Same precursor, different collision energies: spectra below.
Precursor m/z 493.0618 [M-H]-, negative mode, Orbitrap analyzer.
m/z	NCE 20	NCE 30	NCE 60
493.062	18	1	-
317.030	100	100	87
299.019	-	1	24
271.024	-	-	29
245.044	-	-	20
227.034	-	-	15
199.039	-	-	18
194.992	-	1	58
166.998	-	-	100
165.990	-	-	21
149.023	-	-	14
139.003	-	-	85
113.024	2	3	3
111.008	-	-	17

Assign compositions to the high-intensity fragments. 317.030 C15H9O8-, 299.019 C15H7O7-, 271.024 C14H7O6-, 149.023 C8H5O3-, 139.003 C6H3O4-, 111.008 C5H3O3-
Assigned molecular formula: C21H18O14
Which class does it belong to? Flavonoids
Proposed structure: O=C(O)C1OC(Oc2c(O)cc(O)c3c(=O)c(O)c(-c4ccc(O)c(O)c4)oc23)C(O)C(O)C1O
Which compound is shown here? Hibifolin
Source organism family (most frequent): Malvaceae
